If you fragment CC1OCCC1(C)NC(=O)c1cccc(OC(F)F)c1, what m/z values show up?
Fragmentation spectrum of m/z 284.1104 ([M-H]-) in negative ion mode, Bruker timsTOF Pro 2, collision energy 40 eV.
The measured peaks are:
234.1144;100.0 "C13H16NO3-"
95.0304;28.5 "C6H4F-"
143.0318;21.3 "C7H5F2O-"
284.1101;14.3 "C14H16F2NO3-"
136.0400;13.7 "C7H6NO2-"
186.0368;11.8 "C8H6F2NO2-"
75.0246;9.3 "C6H3-"
118.0299;9.0 "C7H4NO-"
216.1035;7.9 "C13H14NO2-"
238.0683;5.3 "C12H10F2NO2-"
93.0357;5.0
67.0014;4.8 "CHF2O-"
188.0705;2.7 "C11H10NO2-"
112.0403;2.6 "C5H6NO2-"
264.1068;2.5
89.0259;2.4
Collision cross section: 164.9
